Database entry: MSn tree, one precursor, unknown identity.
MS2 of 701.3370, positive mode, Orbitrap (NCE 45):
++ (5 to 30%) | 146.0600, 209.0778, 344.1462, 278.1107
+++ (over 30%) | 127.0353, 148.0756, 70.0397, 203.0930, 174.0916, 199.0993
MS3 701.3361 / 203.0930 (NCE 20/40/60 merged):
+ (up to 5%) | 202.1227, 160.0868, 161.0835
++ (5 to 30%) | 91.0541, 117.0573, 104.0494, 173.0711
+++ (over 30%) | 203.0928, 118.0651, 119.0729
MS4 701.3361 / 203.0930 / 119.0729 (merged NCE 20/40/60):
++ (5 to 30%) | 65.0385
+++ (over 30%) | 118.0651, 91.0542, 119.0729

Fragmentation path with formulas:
C37H43F2N8O4+, minus C27H32F2N4O3 gives C10H11N4O+, minus C2H2N3O gives C8H9N+
{"adduct": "[M+H]+", "formula": "C37H42F2N8O4", "smiles": "CCC(C(C)O)n1ncn(-c2ccc(N3CCN(c4ccc(OCC5COC(Cn6cncn6)(c6ccc(F)cc6F)C5)cc4)CC3)cc2)c1=O", "name": "Posaconazole"}
